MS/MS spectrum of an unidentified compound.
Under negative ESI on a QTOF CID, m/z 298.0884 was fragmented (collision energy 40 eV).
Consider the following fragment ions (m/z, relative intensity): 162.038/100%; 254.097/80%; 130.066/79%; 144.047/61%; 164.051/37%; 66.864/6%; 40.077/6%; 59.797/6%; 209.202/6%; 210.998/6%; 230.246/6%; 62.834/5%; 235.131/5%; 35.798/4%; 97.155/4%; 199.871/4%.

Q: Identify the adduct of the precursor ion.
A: [M-H]-
Q: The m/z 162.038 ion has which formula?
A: C9H5FNO-
Q: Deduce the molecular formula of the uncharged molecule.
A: C17H14FNO3
Q: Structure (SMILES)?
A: O=C(O)c1ccc2c(c1)CN(C(=O)c1cccc(F)c1)CC2
